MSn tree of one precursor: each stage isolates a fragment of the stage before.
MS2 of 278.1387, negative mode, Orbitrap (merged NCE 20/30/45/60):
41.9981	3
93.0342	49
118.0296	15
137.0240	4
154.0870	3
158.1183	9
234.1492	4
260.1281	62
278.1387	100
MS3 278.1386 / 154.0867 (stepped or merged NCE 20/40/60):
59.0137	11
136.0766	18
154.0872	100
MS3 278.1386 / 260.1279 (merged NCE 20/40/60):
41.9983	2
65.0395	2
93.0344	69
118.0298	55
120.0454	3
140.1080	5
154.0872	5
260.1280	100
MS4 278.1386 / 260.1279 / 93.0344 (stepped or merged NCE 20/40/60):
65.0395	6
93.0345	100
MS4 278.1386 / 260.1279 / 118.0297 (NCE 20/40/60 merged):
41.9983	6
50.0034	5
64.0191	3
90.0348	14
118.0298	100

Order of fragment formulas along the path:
C15H20NO4-, minus H2O gives C15H18NO3-, minus C9H13NO2 gives C6H5O-
C15H20NO4-, minus H2O gives C15H18NO3-, minus C8H14O2 gives C7H4NO-
1. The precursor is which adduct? [M-H]-
2. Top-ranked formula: C15H21NO4
3. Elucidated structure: c1ccc(O)c(C(=O)NCCCCCCCC(=O)O)c1
4. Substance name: Salcaprozic acid
